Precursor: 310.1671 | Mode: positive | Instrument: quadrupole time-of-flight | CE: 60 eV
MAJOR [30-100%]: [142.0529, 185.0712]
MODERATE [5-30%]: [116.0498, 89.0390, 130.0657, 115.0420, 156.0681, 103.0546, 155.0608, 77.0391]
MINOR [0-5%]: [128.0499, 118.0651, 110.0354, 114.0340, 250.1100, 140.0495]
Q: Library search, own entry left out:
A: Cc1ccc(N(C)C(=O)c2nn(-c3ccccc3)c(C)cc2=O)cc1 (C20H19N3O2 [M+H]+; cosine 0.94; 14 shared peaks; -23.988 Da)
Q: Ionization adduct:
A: [M+H]+
Q: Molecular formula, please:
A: C17H19N5O
Q: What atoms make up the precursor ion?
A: C17H20N5O+
Q: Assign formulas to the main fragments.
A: 185.0712 C11H9N2O+; 156.0681 C10H8N2+; 155.0608 C10H7N2+; 142.0529 C9H6N2+; 128.0499 C9H6N+; 77.0391 C6H5+
Q: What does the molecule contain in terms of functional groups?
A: amide, benzene ring, pyrazole
Q: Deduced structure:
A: C(CC)n1cc(NC(=O)c2cc(C)n(-c3ccccc3)n2)cn1
